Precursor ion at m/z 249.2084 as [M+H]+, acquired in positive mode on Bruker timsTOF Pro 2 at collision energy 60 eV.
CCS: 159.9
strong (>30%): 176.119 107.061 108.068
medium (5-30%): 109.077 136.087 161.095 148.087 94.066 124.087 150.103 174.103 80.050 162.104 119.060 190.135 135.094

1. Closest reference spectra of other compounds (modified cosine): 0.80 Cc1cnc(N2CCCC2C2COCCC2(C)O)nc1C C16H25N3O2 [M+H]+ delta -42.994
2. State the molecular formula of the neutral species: C14H24N4
3. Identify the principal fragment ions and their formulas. 176.119 C10H14N3+; 161.095 C9H11N3+; 148.087 C8H10N3+; 136.087 C7H10N3+; 109.077 C6H9N2+; 108.068 C6H8N2+; 107.061 C6H7N2+; 94.066 C6H8N+
4. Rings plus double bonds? 5
5. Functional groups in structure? tertiary amine, pyrrolidine, pyrimidine
6. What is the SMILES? Cc1cc(N2CCCC2CCN(C)C)nc(C)n1
